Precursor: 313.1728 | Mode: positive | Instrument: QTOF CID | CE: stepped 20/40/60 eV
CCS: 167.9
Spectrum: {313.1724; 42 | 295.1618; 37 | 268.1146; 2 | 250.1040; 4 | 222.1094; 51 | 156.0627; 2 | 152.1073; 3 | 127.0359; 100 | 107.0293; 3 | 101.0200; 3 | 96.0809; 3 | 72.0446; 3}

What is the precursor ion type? [M+H]+. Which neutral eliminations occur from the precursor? H2O (water) to 295.1618. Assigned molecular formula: C16H22F2N2O2. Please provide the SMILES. C1CCC(O)(CC(=O)N(C)C)CN1Cc1cc(F)ccc1F. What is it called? 2-{1-[(2,5-difluorophenyl)methyl]-3-hydroxypiperidin-3-yl}-N,N-dimethylacetamide.
